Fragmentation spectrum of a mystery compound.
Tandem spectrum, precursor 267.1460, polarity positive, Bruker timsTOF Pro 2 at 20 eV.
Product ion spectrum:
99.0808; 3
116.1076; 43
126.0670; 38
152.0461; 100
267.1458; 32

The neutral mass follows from [M+H]+ as 267.1460 - 1.0073 = 266.1387 Da.
12 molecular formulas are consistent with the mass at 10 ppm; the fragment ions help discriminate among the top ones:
C9H19FN4O4 -1.2 ppm, 100%
C10H23N2O4P -3.1 ppm, 100%
C12H18N4O3 +3.1 ppm, 100%
C11H23ClN2O3 -3.7 ppm, 79%
Coverage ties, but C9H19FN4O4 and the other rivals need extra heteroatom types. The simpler C12H18N4O3 is right (+3.1 ppm; RDBE 6).
Which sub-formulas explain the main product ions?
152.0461 C6H6N3O2+, loss of C6H13NO
126.0670 C5H8N3O+, loss of C7H11NO2
116.1076 C6H14NO+, loss of C6H5N3O2
99.0808 C6H11O+, loss of C6H8N4O2
Assign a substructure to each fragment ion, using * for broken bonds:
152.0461 *C(=O)Nc1cc(OC)ncn1
126.0670 *Nc1cc(OC)ncn1
116.1076 *NCC1(C)CCOC1
99.0808 *CC1(C)CCOC1
In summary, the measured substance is COc1cc(NC(=O)NCC2(C)CCOC2)ncn1, of composition C12H18N4O3.
